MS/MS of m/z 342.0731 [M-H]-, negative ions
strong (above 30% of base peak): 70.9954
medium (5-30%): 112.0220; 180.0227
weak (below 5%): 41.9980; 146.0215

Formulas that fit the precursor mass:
C11H14ClN7O4 (+2.3 ppm), C17H11F6N (+2.4 ppm), C17H17N3OS2 (-2.7 ppm), C9H16ClF2N7OS (+3.0 ppm), C7H18ClF3N5O3P (+4.6 ppm); 47 CHNOPSFCl formulas within 5 ppm
Neutral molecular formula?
C17H17N3OS2
Which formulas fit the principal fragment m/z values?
112.0220 C5H6NS-
Inferred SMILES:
s1c(NC(=O)c2sc(C)nc2C)nc(-c2ccc(C)cc2)c1C
Instrument:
Orbitrap ID-X
CE:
NCE 60
